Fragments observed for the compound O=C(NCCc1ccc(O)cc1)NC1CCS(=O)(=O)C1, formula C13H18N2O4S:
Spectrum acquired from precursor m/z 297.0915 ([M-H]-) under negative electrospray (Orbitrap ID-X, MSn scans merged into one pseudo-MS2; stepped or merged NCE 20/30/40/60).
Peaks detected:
41.998  247; 59.025  479; 63.962  336; 69.035  88; 78.986  515; 91.055  25; 93.035  83; 106.042  228; 117.001  118; 119.050  821; 136.077  467; 179.082  1000; 183.013  42; 297.091  57
